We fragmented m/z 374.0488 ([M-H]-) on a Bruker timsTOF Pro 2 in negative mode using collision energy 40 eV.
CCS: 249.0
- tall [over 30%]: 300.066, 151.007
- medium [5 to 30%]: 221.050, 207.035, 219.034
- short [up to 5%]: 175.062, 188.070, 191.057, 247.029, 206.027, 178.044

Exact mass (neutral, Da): 375.0557
Elemental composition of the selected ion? C16H13ClN5O2S-
Give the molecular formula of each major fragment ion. 221.050 C9H9N4OS-, 219.034 C9H7N4OS-, 207.035 C8H7N4OS-, 175.062 C8H7N4O-
Looking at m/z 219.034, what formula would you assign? C9H7N4OS-
Single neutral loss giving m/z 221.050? C7H4ClNO
What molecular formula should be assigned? C16H14ClN5O2S
Degree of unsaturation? 12
Which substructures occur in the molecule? amide; thioether; benzene ring; pyrimidine; aryl chloride
Annotated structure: Cc1nc2nc(SCC(=O)Nc3ccc(Cl)cc3)[nH]c(=O)c2nc1C
Known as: N-(4-chlorophenyl)-2-[(6,7-dimethyl-4-oxo-3,4-dihydropteridin-2-yl)sulfanyl]acetamide
